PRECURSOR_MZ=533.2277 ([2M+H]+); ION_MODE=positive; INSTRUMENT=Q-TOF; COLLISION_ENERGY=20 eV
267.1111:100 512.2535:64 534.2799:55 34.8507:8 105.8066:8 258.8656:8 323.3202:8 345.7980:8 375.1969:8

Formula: C13H18N2O2S
Rdbe: 6
